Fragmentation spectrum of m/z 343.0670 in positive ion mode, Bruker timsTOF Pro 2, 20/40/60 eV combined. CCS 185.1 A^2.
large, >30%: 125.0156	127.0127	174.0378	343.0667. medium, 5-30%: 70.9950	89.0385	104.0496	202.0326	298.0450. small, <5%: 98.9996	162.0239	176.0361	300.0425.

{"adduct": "[M+H]+", "formula": "C18H15ClN2OS", "smiles": "O=C(Cc1csc(-c2ccccc2)n1)NCc1ccc(Cl)cc1"}
